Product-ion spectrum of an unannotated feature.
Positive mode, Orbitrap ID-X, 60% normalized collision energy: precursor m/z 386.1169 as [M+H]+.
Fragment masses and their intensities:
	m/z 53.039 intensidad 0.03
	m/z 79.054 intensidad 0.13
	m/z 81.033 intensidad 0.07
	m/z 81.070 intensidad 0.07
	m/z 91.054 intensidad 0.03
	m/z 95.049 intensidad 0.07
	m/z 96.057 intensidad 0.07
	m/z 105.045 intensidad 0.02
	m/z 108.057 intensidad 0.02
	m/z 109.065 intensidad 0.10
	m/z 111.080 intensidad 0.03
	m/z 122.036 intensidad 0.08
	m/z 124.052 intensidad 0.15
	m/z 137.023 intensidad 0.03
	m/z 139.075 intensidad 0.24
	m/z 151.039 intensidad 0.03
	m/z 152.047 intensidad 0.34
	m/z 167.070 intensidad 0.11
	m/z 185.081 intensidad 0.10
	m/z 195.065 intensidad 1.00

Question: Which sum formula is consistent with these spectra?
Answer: C19H19N3O4S
Question: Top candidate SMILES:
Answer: COc1cc(C(=O)Nc2nnc(Cc3ccccc3)s2)cc(OC)c1OC
